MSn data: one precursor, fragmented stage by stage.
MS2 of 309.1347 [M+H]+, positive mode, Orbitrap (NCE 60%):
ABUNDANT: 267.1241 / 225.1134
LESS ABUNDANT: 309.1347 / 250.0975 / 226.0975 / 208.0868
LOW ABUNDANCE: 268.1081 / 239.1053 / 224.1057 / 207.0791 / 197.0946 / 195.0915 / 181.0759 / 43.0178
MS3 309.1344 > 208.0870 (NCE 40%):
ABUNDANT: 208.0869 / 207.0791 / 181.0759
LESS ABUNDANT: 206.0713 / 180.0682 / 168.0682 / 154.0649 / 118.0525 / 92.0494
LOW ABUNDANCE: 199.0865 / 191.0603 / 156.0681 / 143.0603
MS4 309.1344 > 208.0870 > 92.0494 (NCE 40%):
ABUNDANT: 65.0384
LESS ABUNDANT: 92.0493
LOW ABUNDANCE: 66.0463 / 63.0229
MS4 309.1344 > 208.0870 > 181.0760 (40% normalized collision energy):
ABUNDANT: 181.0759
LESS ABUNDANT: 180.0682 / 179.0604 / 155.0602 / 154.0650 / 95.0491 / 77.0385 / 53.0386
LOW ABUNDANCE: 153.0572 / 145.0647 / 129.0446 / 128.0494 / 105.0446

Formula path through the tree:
C17H17N4O2+ -(C4H7NO2)-> C13H10N3+ -(CHN)-> C12H9N2+
Formula: C17H16N4O2
Smiles: CC(=O)Nc1cc(NC(C)=O)cc(-c2nc3ccccc3[nH]2)c1
